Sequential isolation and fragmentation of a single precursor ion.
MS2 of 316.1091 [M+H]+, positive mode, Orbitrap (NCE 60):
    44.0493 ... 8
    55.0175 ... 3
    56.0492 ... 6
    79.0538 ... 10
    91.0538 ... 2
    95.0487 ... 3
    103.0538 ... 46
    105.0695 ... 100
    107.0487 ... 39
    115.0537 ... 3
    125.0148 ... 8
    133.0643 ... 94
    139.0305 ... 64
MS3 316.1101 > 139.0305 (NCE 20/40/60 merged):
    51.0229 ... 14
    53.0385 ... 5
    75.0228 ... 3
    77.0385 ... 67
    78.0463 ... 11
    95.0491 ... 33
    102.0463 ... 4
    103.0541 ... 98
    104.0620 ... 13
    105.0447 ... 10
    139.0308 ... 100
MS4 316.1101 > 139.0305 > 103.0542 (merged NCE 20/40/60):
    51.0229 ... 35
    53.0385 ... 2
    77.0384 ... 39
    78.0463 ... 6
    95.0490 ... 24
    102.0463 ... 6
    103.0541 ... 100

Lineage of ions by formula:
C18H19ClNO2+ -(C10H11NO2)-> C8H8Cl+ -(ClH)-> C8H7+
Write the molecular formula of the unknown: C18H18ClNO2
Structure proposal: O=C(CCc1cccc(Cl)c1)NCC1COc2ccccc21
